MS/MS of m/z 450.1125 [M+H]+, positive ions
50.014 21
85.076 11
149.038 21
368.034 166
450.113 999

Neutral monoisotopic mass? 449.1055
From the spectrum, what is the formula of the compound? C18H22F3N3O3S2
Main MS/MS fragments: 368.034 C12H13F3N3O3S2+
Annotated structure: O=S(=O)(c1cc(-c2cc(C(F)(F)F)on2)cs1)N1CCN(C2CCCCC2)CC1
Compound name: 1-CYCLOHEXYL-4-({4-[5-(TRIFLUOROMETHYL)-1,2-OXAZOL-3-YL]THIOPHEN-2-YL}SULFONYL)PIPERAZINE
MS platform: Orbitrap ID-X
Collision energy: NCE 20%
